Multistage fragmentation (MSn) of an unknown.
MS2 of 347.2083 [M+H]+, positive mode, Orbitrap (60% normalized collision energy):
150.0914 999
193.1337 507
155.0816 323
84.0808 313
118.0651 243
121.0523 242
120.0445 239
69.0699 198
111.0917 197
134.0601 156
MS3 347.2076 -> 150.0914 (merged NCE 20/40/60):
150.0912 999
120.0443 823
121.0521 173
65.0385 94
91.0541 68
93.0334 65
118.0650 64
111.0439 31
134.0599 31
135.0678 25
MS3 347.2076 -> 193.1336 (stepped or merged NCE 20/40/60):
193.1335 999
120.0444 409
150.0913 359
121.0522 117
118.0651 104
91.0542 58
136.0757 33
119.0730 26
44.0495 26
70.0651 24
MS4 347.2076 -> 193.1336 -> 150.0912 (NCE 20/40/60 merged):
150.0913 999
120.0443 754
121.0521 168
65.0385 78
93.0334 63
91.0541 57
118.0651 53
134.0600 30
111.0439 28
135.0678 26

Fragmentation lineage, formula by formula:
C18H27N4O3+ -(C9H15N3O2)-> C9H12NO+
C18H27N4O3+ -(C7H10N2O2)-> C11H17N2O+ -(C2H5N)-> C9H12NO+
FORMULA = C18H26N4O3
SMILES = COc1ccccc1N1CCN(C(=O)NC2CCCCNC2=O)CC1
